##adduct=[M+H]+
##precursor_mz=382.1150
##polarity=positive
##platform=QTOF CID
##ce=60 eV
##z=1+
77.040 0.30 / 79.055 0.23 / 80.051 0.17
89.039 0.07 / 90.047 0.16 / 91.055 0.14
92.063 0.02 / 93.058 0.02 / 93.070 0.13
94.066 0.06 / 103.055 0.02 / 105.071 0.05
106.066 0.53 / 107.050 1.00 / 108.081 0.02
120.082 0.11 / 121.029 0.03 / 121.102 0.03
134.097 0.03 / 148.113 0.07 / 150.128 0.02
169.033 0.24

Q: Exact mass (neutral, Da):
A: 381.1069
Q: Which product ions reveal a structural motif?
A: 77.040 = phenyl
Q: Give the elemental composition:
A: C18H23NO4S2
Q: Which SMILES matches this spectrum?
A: Cc1ccc(S(C)(=O)=O)cc1S(=O)(=O)N1CC2C3C=CC(CC3)C2C1
